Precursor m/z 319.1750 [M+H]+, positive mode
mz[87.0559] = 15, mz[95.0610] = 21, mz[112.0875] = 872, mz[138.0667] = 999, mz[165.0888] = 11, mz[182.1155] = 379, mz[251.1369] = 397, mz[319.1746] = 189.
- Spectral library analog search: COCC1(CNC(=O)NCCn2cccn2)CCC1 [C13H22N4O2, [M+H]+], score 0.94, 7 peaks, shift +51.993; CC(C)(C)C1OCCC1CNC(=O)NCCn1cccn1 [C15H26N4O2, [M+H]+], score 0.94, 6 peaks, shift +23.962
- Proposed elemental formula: C14H21F3N4O
- Main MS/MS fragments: 251.1369 C11H18F3N2O+, 182.1155 C8H15F3N+, 138.0667 C6H8N3O+, 112.0875 C5H10N3+
- Which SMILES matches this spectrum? O=C(NCCn1cccn1)NC1CCCCC1CC(F)(F)F
- Which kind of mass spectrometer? Bruker timsTOF Pro 2
- Collision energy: 20 eV
